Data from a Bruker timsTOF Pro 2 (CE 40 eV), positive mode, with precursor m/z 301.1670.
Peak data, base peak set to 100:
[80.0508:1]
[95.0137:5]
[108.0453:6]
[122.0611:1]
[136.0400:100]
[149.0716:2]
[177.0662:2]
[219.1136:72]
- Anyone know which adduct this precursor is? [M+H]+
- Computed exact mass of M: 300.1586
- The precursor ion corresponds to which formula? C16H21N4O2+
- Peak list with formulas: 219.1136 C12H15N2O2+; 136.0400 C7H6NO2+; 108.0453 C6H6NO+
- Which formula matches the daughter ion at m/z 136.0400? C7H6NO2+
- Lost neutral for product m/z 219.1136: C4H6N2
- Molecular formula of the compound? C16H20N4O2
- Number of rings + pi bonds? 9
- Functional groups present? amide, methoxy, pyridine, pyrrolidine, imidazole
- Can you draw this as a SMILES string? COc1ccc(C(=O)N2CCCC2Cn2ccnc2C)cn1
